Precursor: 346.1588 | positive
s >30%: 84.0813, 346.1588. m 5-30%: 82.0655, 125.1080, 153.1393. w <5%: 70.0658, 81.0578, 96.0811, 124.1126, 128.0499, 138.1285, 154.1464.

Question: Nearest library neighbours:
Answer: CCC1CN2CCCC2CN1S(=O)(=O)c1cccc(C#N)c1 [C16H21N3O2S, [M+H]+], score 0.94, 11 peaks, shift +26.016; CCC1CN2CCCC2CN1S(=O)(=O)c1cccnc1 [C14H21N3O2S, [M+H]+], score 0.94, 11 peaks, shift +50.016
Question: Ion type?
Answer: [M+H]+
Question: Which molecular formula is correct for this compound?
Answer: C18H23N3O2S
Question: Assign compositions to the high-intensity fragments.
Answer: 153.1393 C9H17N2+; 84.0813 C5H10N+; 82.0655 C5H8N+
Question: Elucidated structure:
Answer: CCC1CN2CCCC2CN1S(=O)(=O)c1cccc2cnccc12
Question: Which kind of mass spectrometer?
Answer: Bruker timsTOF Pro 2
Question: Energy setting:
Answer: 20/40/60 eV combined
Question: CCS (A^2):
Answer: 179.7
